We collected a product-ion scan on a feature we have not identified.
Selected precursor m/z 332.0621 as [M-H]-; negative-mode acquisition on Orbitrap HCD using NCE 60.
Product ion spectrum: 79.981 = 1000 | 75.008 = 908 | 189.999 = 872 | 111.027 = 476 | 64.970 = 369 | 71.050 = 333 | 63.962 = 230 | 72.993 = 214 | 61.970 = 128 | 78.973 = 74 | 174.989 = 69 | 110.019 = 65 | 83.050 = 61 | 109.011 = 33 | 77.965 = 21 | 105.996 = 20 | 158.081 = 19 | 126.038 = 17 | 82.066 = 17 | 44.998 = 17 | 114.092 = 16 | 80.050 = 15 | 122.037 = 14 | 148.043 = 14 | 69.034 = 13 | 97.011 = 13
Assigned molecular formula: C13H19NO5S2. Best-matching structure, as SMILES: Cc1cc(S(=O)(=O)N2CCC(OCC(=O)O)CC2)c(C)s1.
